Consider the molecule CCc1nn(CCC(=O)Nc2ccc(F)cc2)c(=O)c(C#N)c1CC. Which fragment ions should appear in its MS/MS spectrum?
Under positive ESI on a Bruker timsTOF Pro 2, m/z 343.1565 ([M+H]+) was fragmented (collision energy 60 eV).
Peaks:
strong (>30%): 163.0750 178.0980 [C9H12N3O+]
medium (5-30%): 95.0299 [C6H4F+] 110.0466 112.0562 [C6H7FN+] 124.0561 [C7H7FN+] 148.0560 [C9H7FN+] 162.0665 [C8H8N3O+]
weak (<5%): 80.0505 92.0499 [C6H6N+] 95.0610 105.0463 150.0662 [C7H8N3O+] 166.0661 [C9H9FNO+]
CCS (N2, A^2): 187.6
